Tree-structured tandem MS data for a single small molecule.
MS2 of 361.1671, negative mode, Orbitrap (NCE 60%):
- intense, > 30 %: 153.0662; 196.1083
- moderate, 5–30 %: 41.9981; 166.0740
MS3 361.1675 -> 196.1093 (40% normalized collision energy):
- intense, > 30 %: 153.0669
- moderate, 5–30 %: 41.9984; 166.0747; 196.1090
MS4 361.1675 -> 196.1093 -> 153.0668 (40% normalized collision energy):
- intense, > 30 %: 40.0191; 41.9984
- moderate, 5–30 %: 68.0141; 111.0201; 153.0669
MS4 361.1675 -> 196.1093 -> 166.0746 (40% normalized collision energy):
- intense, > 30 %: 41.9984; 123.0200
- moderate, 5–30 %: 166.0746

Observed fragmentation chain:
C18H22FN4O3- -(C9H8FNO)-> C9H14N3O2- -(C2H5N)-> C7H9N2O2-
C18H22FN4O3- -(C9H8FNO)-> C9H14N3O2- -(CH4N)-> C8H10N2O2-
Adduct	[M-H]-
Formula	C18H23FN4O3
Smiles	C1CC2(CN1C(=O)Nc1ccc(CC)c(F)c1)NC(=O)N(C(C)C)C2=O
